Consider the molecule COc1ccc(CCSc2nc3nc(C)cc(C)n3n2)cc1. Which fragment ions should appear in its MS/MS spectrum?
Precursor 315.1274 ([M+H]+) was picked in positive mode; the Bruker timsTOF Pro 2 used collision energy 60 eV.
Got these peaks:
| 77.038 | 999 |,
| 79.054 | 748 |,
| 91.054 | 446 |,
| 103.054 | 877 |,
| 105.070 | 830 |,
| 107.061 | 108 |,
| 119.049 | 140 |,
| 120.057 | 299 |,
| 134.073 | 78 |,
| 135.081 | 240 |,
| 148.075 | 122 |,
| 149.081 | 80 |
